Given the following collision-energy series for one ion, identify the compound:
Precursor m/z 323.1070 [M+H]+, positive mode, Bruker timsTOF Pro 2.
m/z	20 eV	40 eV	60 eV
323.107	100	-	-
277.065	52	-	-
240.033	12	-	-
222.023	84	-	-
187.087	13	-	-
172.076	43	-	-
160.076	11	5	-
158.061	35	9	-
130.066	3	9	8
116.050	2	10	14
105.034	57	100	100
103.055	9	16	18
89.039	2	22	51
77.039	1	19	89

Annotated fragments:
277.065 C13H13N2O3S+, 222.023 C10H8NO3S+, 160.076 C10H10NO+, 158.061 C10H8NO+, 116.050 C8H6N+, 77.039 C6H5+
Composition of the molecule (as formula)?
C15H18N2O4S
Molecular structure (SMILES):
CCOC1CN(S(=O)(=O)c2nc(C)oc2-c2ccccc2)C1
